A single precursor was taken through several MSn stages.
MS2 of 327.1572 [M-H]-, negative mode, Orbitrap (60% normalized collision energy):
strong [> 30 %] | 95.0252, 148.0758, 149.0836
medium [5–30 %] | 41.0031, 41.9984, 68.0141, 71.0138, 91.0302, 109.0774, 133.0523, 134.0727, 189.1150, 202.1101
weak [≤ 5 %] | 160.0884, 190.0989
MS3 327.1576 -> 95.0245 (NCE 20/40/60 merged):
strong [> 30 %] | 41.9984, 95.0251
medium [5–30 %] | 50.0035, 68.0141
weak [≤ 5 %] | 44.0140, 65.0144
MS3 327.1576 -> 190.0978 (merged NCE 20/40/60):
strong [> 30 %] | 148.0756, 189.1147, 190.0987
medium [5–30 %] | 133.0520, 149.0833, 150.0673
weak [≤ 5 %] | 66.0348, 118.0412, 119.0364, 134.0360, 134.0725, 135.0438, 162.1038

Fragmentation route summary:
C16H19N6O2- -(C12H16N4O)-> C4H3N2O-
C16H19N6O2- -(C6H7N3O)-> C10H12N3O-
FORMULA: C16H20N6O2
NAME: 1-acetyl-N-[3-(propan-2-yl)-1-(pyrimidin-2-yl)-1H-pyrazol-5-yl]azetidine-3-carboxamide
SMILES: CC(=O)N1CC(C(=O)Nc2cc(C(C)C)nn2-c2ncccn2)C1
